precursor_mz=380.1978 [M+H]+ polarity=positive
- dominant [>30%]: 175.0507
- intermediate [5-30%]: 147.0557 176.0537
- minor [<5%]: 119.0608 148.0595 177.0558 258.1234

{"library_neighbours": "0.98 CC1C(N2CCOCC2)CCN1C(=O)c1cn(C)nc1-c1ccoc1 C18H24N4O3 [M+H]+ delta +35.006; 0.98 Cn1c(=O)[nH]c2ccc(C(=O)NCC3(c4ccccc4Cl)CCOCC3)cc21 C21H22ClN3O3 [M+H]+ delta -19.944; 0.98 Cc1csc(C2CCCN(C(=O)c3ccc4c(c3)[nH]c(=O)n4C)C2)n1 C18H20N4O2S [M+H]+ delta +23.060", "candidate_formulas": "C21H30ClNO3 (-2.4 ppm), C22H25N3O3 (+2.5 ppm), C14H26F5N3O3 (+2.9 ppm), C22H28ClF2N (+7.1 ppm); 56 CHNOPSFCl formulas within 10 ppm", "formula": "C22H25N3O3", "smiles": "O(c1c(C)cccc1C)C1CCN(C(=O)c2ccc3c(c2)[nH]c(=O)n3C)CC1", "instrument": "Bruker timsTOF Pro 2", "collision_energy": "40 eV", "ccs": "200.9"}
